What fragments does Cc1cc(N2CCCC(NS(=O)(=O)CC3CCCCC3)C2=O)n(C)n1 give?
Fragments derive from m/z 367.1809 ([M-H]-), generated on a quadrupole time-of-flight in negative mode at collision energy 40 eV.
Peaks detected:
63.963[23] (O2S-), 79.982[10] (H2NO2S-), 95.050[3], 110.073[18] (C5H8N3-), 161.064[69] (C7H13O2S-), 176.075[100] (C7H14NO2S-), 179.129[10] (C9H15N4-), 339.186[38] (C16H27N4O2S-), 367.183[5] (C17H27N4O3S-)
CCS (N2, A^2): 192.2
